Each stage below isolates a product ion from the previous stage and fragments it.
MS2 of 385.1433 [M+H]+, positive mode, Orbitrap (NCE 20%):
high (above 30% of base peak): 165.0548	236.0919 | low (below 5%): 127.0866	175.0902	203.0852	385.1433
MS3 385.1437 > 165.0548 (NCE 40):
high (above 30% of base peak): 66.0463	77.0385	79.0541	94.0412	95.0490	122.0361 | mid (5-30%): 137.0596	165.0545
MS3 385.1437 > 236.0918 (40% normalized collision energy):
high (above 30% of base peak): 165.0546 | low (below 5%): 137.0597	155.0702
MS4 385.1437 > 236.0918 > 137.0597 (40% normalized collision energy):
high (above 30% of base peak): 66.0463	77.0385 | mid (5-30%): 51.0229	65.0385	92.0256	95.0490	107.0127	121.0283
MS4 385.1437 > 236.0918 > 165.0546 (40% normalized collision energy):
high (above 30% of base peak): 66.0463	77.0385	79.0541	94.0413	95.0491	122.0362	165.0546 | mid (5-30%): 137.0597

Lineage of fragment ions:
C17H25N2O6S+ -(C8H16N2O3S)-> C9H9O3+
C17H25N2O6S+ -(C5H11NO2S)-> C12H14NO4+ -(C4H5NO2)-> C8H9O2+
C17H25N2O6S+ -(C5H11NO2S)-> C12H14NO4+ -(C3H5NO)-> C9H9O3+
Neutral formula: C17H24N2O6S
What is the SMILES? COc1ccc(C(=O)NCCC(=O)NC(CCSC)C(=O)O)cc1OC
Which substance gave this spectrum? N-((3,4-dimethoxyphenyl)carbonyl)-beta-alanylmethionine
